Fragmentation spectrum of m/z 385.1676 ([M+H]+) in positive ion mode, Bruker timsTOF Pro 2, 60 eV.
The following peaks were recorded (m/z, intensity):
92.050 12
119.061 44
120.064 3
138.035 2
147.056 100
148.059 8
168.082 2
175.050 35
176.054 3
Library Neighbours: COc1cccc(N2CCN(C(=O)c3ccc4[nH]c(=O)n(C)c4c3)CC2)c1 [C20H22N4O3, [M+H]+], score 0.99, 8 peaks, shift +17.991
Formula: C20H21FN4O3
Smiles: COc1cc(F)ccc1N1CCN(C(=O)c2ccc3[nH]c(=O)n(C)c3c2)CC1
